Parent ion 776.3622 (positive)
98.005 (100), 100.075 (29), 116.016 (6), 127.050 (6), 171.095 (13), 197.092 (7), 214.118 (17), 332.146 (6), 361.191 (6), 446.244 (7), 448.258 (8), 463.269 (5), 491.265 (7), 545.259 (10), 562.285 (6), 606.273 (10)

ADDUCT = [M+H]+
NEUTRAL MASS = 775.3550
FORMULA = C40H53N7O5S2
DIAGNOSTIC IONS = 100.075 = methylene-morpholinium
CLASS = Organic acids and derivatives > Carboxylic acids and derivatives > Amino acids, peptides, and analogues
NAME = Cobicistat
SMILES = CC(C)c1nc(CN(C)C(=O)NC(CCN2CCOCC2)C(=O)NC(CCC(Cc2ccccc2)NC(=O)OCc2cncs2)Cc2ccccc2)cs1
INSTRUMENT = Orbitrap ID-X
COLLISION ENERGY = NCE 30%
